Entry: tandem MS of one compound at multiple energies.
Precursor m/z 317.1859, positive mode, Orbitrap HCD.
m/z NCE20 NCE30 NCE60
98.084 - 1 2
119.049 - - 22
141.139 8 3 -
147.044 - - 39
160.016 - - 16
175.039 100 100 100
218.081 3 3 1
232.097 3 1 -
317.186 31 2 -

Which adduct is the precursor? [M+H]+
Annotate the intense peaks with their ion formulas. 175.039 C10H7O3+, 160.016 C9H4O3+, 147.044 C9H7O2+, 119.049 C8H7O+
Formula: C18H24N2O3
Molecular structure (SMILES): COc1ccc2occ(C(=O)N3CCN(C)CC3C(C)C)c2c1
